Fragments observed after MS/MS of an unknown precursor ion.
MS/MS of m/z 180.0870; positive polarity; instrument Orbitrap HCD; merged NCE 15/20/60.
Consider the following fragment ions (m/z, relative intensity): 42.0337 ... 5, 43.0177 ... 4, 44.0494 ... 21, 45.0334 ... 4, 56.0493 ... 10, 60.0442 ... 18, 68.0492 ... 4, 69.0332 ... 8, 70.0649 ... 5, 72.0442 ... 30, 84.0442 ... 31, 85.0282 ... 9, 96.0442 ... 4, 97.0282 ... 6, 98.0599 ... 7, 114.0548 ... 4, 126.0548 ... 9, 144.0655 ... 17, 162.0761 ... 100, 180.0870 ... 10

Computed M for [M+H]+: 180.0870 - 1.0073 = 179.0797
5 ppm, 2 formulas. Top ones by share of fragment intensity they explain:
C6H13NO5 +2.0 ppm, 67%
C7H17NS2 -2.9 ppm, 14%
For C6H13NO5, m/z 162.0761 corresponds to C6H12NO4+; C7H17NS2 offers no such fragment.
Fragment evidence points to C6H13NO5; deviation +2.0 ppm, 1 rings plus double bonds.
Product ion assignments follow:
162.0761 C6H12NO4+, loss of water (H2O)
144.0655 C6H10NO3+, loss of two waters (H4O2)
126.0548 C6H8NO2+, loss of H6O3
85.0282 C4H5O2+, loss of C2H9NO3
84.0442 C4H6NO+, loss of C2H8O4
72.0442 C3H6NO+, loss of C3H8O4
60.0442 C2H6NO+, loss of C4H8O4
56.0493 C3H6N+, loss of C3H8O5
44.0494 C2H6N+, loss of C4H8O5
Candidate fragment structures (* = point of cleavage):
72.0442 *C(*)C(N)C=O
60.0442 *C(N)C=O
Classify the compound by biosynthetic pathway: Carbohydrates / Aminosugars and aminoglycosides
Taken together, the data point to NC(C=O)C(O)C(O)C(O)CO (C6H13NO5).
